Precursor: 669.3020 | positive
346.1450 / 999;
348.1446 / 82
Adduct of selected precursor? [2M+Na]+. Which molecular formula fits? C17H25NO3S. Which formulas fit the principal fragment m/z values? 346.1450 C17H25NNaO3S+. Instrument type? Bruker timsTOF Pro 2. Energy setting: 20 eV. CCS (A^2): 266.1.
